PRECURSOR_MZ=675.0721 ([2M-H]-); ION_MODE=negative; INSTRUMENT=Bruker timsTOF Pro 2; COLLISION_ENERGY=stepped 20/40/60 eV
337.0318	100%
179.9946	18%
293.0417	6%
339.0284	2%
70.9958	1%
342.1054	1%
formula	C14H14N2O4S2
fragments	179.9946 C8H6NS2-
smiles	Cc1nc(-c2cccs2)sc1C(=O)N1CCOC(C(=O)O)C1
